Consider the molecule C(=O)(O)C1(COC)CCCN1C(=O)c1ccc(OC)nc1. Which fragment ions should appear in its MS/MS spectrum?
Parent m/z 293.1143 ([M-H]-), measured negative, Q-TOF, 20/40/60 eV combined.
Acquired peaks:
217.0985:100[C12H13N2O2-] 185.0721:82[C11H9N2O-] 82.0663:15[C5H8N-] 215.0823:15[C12H11N2O2-] 108.0456:14[C6H6NO-] 293.1144:13[C14H17N2O5-] 199.0506:9[C11H7N2O2-] 76.0196:7[C5H2N-] 200.0578:6 183.0567:6[C11H7N2O-] 201.0662:5[C11H9N2O2-] 159.0567:4[C9H7N2O-] 80.0501:3[C5H6N-] 198.0430:3 93.0219:3[C5H3NO-] 158.0616:3 202.0741:2
